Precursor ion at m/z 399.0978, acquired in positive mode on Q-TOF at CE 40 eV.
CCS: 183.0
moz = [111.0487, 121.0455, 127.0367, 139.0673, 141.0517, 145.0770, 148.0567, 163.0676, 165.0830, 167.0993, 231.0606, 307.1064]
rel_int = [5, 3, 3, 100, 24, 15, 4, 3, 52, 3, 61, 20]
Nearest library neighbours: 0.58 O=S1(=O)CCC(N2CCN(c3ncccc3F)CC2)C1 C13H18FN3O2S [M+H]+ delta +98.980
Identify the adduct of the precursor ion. [M+H]+
What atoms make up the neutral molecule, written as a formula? C18H17F3N2O3S
Best-matching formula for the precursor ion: C18H18F3N2O3S+
Suggested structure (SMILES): O=C(CCc1c(F)cccc1F)Nc1cc(N2CCCS2(=O)=O)ccc1F
